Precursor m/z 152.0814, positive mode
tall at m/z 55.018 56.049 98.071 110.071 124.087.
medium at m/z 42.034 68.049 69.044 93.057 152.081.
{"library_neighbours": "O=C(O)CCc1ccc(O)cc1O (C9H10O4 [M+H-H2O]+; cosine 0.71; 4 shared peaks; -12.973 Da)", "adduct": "[M+H-H2O]+", "formula": "C7H11N3O2", "fragments": "124.087 C6H10N3+; 110.071 C5H8N3+; 98.071 C4H8N3+; 55.018 C3H3O+", "neutral_losses": "CO (carbon monoxide) to 124.087", "smiles": "c1(C)nnc(CCC(=O)O)n1C", "instrument": "Orbitrap ID-X", "collision_energy": "45% (normalized)"}
